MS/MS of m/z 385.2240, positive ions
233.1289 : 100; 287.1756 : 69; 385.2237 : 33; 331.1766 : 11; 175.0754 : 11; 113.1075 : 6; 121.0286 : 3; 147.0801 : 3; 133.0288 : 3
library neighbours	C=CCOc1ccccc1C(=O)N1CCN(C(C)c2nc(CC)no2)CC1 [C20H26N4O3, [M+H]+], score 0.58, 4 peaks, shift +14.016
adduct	[M+H]+
neutral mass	384.2161
formula	C21H28N4O3
precursor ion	C21H29N4O3+
fragments	331.1766 C17H23N4O3+, 287.1756 C17H23N2O2+, 233.1289 C13H17N2O2+, 175.0754 C11H11O2+, 113.1075 C6H13N2+
groups	amide; tertiary amine; benzene ring; piperazine
smiles	C1CN(C(C)c2nc(CC)no2)CCN1C(=O)c1ccccc1OCC1CC1
instrument	Bruker timsTOF Pro 2
collision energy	20 eV
ccs	195.3
